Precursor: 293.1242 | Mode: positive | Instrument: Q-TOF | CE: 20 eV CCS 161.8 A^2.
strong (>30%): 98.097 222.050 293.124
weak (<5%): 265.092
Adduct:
[M+H]+
Possible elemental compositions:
C9H20F3N2O3P (+1.9 ppm), C14H17FN4S (+3.9 ppm), C13H19ClF2N2O (+5.2 ppm), C11H21FN4S2 (-7.7 ppm), C11H13FN8O (-9.3 ppm); 26 CHNOPSFCl formulas within 10 ppm
Formula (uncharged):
C14H17FN4S
What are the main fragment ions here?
222.050 C10H9FN3S+; 98.097 C6H12N+
Which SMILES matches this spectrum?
Fc1ccccc1-c1nnc(SCCN2CCCC2)[nH]1
